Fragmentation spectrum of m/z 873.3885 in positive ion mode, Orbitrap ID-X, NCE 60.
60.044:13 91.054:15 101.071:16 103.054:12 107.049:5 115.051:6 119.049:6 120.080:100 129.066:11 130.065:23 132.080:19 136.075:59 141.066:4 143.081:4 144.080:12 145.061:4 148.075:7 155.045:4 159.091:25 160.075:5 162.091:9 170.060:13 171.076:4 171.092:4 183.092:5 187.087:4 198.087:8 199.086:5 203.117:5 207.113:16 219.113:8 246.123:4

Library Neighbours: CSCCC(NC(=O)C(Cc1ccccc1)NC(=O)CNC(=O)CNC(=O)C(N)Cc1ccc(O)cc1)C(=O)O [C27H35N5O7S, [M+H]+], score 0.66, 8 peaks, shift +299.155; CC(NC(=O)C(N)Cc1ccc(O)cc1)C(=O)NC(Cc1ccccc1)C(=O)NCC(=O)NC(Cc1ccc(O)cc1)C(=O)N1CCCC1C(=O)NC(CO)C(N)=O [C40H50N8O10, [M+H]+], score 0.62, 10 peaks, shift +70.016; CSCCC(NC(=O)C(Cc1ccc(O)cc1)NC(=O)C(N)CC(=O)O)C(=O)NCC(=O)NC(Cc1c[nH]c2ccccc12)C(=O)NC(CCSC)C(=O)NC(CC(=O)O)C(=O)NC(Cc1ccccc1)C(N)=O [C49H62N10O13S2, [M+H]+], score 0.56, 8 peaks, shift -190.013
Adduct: [M+H]+
Formula: C42H52N10O11
Fragments: 159.091 C10H11N2+; 136.075 C8H10NO+; 132.080 C9H10N+; 130.065 C9H8N+; 120.080 C8H10N+; 101.071 C4H9N2O+; 91.054 C7H7+; 60.044 C2H6NO+
Name: Leucokinin VIII
Smiles: N(C(=O)C(Cc1ccccc1)NC(=O)C(CO)NC(=O)C(C)NC(=O)CN)C(Cc1ccc(O)cc1)C(=O)NC(CO)C(=O)NC(Cc1c[nH]c2ccccc12)C(=O)NCC(N)=O
